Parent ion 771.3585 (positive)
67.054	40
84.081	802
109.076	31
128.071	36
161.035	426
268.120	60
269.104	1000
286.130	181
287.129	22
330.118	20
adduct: [2M+H]+
neutral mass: 385.1750
formula: C19H23N5O4
fragments: 286.130 C14H16N5O2+, 269.104 C14H13N4O2+, 268.120 C14H14N5O+, 161.035 C8H5N2O2+, 84.081 C5H10N+
smiles: CC(C)(C)OC(=O)NC1(c2noc(-c3cccc4[nH]c(=O)[nH]c34)n2)CCCC1
instrument: Bruker timsTOF Pro 2
collision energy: 60 eV
ccs: 270.6
